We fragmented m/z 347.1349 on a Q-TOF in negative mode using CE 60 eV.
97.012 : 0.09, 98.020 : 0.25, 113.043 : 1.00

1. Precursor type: [M-H]-
2. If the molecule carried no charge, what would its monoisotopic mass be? 348.1420
3. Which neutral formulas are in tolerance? C18H27Cl2FO (-0.4 ppm), C10H21N8O4P (-0.5 ppm), C17H21FN4OS (+0.5 ppm), C16H23ClF2N2O2 (+1.6 ppm), C14H25N2O6P (-8.2 ppm); 68 CHNOPSFCl formulas within 10 ppm
4. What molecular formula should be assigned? C17H21FN4OS
5. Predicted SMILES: CC(C)(C)c1ncsc1C(=O)NC1CCN(c2ncccc2F)C1
